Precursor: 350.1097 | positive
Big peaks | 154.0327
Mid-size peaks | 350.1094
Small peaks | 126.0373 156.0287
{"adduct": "[M+H]+", "formula": "C17H20ClN3OS", "fragments": "154.0327 C7H8NOS+", "name": "1-[4-(4-chlorophenyl)piperazin-1-yl]-3-(2-methyl-1,3-thiazol-4-yl)propan-1-one", "smiles": "Cc1nc(CCC(=O)N2CCN(c3ccc(Cl)cc3)CC2)cs1", "instrument": "Bruker timsTOF Pro 2", "collision_energy": "20 eV", "ccs": "188.1"}
